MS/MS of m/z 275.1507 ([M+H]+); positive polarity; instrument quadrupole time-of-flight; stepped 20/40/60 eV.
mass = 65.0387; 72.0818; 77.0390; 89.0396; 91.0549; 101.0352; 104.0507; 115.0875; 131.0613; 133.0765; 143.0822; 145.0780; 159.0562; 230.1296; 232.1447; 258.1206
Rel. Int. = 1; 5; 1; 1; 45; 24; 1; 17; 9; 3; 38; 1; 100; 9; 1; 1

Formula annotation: C14H18N4O2. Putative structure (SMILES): CCCN(CC(N)=O)c1nc(-c2ccc(C)cc2)no1.
